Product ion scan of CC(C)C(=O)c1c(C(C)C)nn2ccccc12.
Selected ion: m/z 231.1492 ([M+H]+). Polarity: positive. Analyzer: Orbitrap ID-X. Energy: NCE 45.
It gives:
43.054 100
119.061 97
144.081 91
161.108 77
41.039 74
145.076 63
146.084 52
132.068 48
189.102 42
231.149 42
110.060 35
159.092 33
173.071 33
160.100 31
147.092 31
201.103 24
